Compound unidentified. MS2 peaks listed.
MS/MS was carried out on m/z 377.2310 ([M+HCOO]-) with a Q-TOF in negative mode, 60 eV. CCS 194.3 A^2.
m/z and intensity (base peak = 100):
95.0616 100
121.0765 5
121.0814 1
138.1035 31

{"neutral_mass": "332.2325", "formula": "C17H28N6O", "groups": "urea; pyrazole", "smiles": "CCc1nn(C)c(CC)c1CNC(=O)NC(C)Cc1cc(C)[nH]n1"}
